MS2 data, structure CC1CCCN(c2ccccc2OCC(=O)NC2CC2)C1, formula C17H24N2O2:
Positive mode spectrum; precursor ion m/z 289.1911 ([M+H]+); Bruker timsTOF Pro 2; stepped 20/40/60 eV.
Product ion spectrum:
77.039 0.03; 107.050 0.03; 120.045 0.15; 122.060 0.05; 134.060 0.14; 136.076 0.07; 148.076 0.04; 160.076 0.04; 162.055 0.09; 162.092 0.07; 176.107 0.05; 188.107 0.05; 190.123 0.20; 204.139 0.15; 232.133 0.07; 289.192 1.00
CCS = 168.6
